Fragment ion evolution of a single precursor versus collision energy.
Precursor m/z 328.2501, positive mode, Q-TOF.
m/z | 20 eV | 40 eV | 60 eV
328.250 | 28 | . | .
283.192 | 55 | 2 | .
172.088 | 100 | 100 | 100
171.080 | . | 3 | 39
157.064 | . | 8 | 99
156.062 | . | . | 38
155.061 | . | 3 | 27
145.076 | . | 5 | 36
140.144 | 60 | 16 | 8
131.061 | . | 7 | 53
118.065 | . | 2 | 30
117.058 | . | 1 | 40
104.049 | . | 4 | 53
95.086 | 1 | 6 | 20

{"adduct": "[M+H]+", "fragments": "283.192 C17H23N4+, 172.088 C10H10N3+, 171.080 C10H9N3+, 157.064 C9H7N3+, 155.061 C10H7N2+, 140.144 C9H18N+, 95.086 C7H11+", "formula": "C19H29N5", "smiles": "CN(C)C1(CNCc2cn(C)nc2-c2ccncc2)CCCCC1"}
